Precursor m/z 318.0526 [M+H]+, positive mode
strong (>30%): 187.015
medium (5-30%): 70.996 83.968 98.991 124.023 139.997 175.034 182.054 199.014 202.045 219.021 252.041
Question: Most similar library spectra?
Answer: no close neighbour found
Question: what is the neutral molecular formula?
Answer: C12H10F3N3O2S
Question: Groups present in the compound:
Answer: carboxylic acid; pyrazole; thiazole; trifluoromethyl
Question: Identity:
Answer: 5-methyl-2-{2-[1-methyl-3-(trifluoromethyl)-1H-pyrazol-5-yl]ethenyl}-1,3-thiazole-4-carboxylic acid
Question: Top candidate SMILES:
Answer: Cc1sc(C=Cc2cc(C(F)(F)F)nn2C)nc1C(=O)O
Question: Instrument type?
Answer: Bruker timsTOF Pro 2
Question: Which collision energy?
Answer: 60 eV
Question: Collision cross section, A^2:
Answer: 174.6
